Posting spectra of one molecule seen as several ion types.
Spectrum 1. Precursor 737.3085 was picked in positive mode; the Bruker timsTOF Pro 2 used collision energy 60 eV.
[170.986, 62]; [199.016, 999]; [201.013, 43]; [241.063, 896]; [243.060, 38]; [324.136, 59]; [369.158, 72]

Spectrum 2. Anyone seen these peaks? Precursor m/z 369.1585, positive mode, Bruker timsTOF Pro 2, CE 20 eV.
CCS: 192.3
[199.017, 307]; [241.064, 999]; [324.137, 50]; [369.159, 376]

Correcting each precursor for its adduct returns 368.1506 from 737.3085 as [2M+H]+; 368.1512 from 369.1585 as [M+H]+.
- Assigned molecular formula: C18H25ClN2O4
- Assigned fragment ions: from the [M+H]+ precursor, 324.137 C17H23ClNO3+; 199.017 C9H8ClO3+
- Elucidated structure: CCCOc1c(Cl)cc(C(=O)N2CCC(C)(C(N)=O)C2)cc1OCC
